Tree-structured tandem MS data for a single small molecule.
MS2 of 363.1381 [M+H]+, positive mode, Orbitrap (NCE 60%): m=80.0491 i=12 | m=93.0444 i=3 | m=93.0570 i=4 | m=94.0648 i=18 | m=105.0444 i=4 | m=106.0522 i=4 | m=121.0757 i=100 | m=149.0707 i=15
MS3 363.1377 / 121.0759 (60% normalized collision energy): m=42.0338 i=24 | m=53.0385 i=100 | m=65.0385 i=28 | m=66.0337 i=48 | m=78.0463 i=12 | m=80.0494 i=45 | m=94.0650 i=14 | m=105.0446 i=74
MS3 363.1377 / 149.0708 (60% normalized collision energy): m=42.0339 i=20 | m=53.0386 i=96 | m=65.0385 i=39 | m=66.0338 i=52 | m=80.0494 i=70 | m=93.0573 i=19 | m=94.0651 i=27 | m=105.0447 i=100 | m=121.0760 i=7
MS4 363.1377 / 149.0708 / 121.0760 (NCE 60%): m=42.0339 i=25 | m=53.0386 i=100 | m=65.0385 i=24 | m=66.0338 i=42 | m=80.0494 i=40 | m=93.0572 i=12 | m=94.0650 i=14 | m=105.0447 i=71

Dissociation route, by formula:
C18H21ClFN4O+, minus C11H12ClFN2O gives C7H9N2+
C18H21ClFN4O+, minus C10H12ClFN2 gives C8H9N2O+, minus CO gives C7H9N2+
FORMULA	C18H20ClFN4O
SMILES	Cn1ncc(C(=O)NC2CCN(c3ccc(Cl)c(F)c3)C2)c1C1CC1
